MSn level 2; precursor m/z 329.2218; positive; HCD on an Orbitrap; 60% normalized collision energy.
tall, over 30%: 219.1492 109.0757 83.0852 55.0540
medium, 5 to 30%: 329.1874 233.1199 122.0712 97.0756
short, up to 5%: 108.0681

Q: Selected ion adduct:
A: [M+H]+
Q: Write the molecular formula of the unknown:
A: C20H28N2O2
Q: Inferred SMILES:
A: O=C(Nc1ccc(NC(=O)C2CCCCC2)cc1)C1CCCCC1
